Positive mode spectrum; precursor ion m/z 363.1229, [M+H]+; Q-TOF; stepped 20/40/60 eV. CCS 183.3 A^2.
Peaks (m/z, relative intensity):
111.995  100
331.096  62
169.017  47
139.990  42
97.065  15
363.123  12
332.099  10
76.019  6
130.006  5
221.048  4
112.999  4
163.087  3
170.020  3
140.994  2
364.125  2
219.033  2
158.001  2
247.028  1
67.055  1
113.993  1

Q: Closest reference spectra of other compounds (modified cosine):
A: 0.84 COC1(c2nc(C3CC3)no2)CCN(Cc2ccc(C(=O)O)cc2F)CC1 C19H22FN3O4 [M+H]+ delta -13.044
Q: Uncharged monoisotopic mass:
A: 362.1146
Q: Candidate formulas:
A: C12H22ClF3N4OS (+0.4 ppm), C17H19ClN4O3 (+2.9 ppm), C11H20ClN8O2P (+5.8 ppm), C14H29Cl2O4P (-6.7 ppm), C13H25F2O5PS (+7.7 ppm); 116 CHNOPSFCl formulas within 10 ppm
Q: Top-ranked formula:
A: C17H19ClN4O3
Q: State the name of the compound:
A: 5-chloro-2-[4-(3-cyclopropyl-1,2,4-oxadiazol-5-yl)-4-methoxypiperidine-1-carbonyl]pyridine
Q: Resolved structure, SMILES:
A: C(=O)(c1ccc(Cl)cn1)N1CCC(OC)(c2nc(C3CC3)no2)CC1
